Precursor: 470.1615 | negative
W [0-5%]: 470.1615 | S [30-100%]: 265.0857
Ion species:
[M-H]-
If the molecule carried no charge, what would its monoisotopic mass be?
471.1682
Formulas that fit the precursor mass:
C17H27F6NO7 (-0.8 ppm), C28H25NO6 (+1.2 ppm), C16H28F2N5O7P (-1.4 ppm), C12H25F4N7O8 (-2.8 ppm), C17H34Cl2F3N3O2S (-2.8 ppm); 128 CHNOPSFCl formulas within 5 ppm
Candidate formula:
C28H25NO6
Assigned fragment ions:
265.0857 C17H13O3-
Rings/DBs:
17
Compound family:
Amino acids, peptides, and analogues
Translate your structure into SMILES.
Cc1c(Cc2ccccc2)c(=O)oc2cc(OCC(=O)NC(Cc3ccccc3)C(=O)O)ccc12
Instrument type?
Orbitrap ID-X
CE:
NCE 20%
